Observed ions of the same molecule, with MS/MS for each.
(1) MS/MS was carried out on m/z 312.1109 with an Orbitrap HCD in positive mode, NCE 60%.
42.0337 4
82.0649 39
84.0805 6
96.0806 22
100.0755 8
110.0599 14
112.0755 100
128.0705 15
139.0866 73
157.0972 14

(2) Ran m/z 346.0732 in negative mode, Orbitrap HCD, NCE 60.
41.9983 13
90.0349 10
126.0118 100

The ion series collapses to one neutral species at 311.1036 from 312.1109 as [M+H]+, 311.1038 from 346.0732 as [M+Cl]-.
FORMULA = C14H18ClN3O3
FRAGMENTS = from the [M+H]+ precursor, 139.0866 C7H11N2O+, 128.0705 C6H10NO2+, 112.0755 C6H10NO+, 96.0806 C6H10N+, 82.0649 C5H8N+
SMILES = O=C(CN1CCCC(O)(C(N)=O)C1)Nc1ccccc1Cl
